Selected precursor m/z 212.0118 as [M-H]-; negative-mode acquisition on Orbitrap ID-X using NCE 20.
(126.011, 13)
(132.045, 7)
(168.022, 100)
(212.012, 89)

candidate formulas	C8H8NO4P (-0.1 ppm), C9H8ClNO3 (-0.9 ppm), C7H4FN3O4 (+2.3 ppm), C4H9Cl2N5O (+3.1 ppm), C5H6F3N3OS (+3.3 ppm); 6 CHNOPSFCl formulas within 5 ppm
formula	C9H8ClNO3
fragments	168.022 C8H7ClNO-, 132.045 C8H6NO-, 126.011 C6H5ClN-
groups	carboxylic acid; amide; benzene ring; aryl chloride
smiles	CC(=O)Nc1ccc(C(=O)O)c(Cl)c1
